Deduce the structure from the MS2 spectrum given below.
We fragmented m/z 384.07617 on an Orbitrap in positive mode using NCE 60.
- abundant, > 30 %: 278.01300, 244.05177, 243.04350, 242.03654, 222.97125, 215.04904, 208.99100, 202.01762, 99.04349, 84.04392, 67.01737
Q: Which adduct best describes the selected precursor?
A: [M+H]+
Q: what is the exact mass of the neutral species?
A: 383.0691
Q: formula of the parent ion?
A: C18H20Cl2NO4+
Q: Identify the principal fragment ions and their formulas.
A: 278.01300 C14H10Cl2NO+; 242.03654 C14H9ClNO+; 208.99100 C11H7Cl2+; 99.04349 C5H7O2+; 67.01737 C4H3O+
Q: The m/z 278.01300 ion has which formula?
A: C14H10Cl2NO+
Q: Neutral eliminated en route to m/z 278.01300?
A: C4H10O3
Q: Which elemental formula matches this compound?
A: C18H19Cl2NO4
Q: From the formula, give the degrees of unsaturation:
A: 9
Q: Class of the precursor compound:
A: Hydropyridines
Q: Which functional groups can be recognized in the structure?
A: ester; methoxy; benzene ring; aryl chloride
Q: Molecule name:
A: felodipine
Q: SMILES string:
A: COC(=O)C1=C(C)NC(C)=C(C(=O)OCC)C1c1cccc(Cl)c1Cl
